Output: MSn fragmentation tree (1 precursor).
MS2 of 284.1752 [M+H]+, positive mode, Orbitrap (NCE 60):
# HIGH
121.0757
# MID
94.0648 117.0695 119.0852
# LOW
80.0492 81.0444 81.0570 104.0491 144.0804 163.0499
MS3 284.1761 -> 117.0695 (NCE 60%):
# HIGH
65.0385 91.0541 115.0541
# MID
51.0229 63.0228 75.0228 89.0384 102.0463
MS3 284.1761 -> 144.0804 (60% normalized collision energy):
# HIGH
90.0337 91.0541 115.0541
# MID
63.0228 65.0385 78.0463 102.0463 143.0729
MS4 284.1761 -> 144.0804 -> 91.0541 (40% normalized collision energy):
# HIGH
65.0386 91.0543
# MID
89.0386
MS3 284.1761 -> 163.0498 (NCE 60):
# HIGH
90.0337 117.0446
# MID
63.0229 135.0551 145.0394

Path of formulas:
C17H22N3O+ -(C8H13N3O)-> C9H9+
C17H22N3O+ -(C7H12N2O)-> C10H10N+ -(C3H3N)-> C7H7+
1. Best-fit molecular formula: C17H21N3O
2. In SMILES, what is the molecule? c1c(CC)cccc1CC(=O)NC1CCCc2cn[nH]c21
